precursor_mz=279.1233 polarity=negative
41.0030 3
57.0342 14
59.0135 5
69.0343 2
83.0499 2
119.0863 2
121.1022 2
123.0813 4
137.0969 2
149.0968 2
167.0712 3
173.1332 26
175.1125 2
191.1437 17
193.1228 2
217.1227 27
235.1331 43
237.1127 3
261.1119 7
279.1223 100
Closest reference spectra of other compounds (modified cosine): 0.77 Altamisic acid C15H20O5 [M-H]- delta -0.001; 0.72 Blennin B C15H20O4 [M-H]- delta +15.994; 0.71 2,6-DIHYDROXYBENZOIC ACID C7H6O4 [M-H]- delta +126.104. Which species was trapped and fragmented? [M-H]-. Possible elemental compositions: C9H13FN10 (-1.0 ppm), C15H20O5 (-1.8 ppm), C16H21FOS (+3.1 ppm), C8H17FN6O4 (+3.7 ppm); 10 CHNOPSFCl formulas within 5 ppm. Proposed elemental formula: C15H20O5. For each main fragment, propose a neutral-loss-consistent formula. 235.1331 C14H19O3-, 217.1227 C14H17O2-, 173.1332 C13H17-. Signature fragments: 59.0135 = acetate or sugar cross-ring ion. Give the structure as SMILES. C=C1C(=O)OC2C1CCC(C)C1(CCC(=O)O1)C2(C)O. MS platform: Orbitrap ID-X. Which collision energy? NCE 20/30/60 merged.
